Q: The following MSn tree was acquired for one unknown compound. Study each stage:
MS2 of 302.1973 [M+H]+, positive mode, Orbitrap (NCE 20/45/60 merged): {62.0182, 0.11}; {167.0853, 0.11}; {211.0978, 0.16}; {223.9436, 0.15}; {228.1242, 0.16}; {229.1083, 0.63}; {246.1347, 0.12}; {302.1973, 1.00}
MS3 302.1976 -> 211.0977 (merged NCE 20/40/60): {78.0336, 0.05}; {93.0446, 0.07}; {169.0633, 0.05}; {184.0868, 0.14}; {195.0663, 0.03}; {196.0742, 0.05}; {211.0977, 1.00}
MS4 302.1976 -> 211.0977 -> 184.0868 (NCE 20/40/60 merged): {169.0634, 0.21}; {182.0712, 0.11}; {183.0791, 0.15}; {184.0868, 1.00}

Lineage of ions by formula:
C16H24N5O+ -(C4H13NO)-> C12H11N4+ -(CHN)-> C11H10N3+
formula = C16H23N5O
smiles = Cn1c(N2CCC(C(=O)NC(C)(C)C)C2)nc2cccnc21
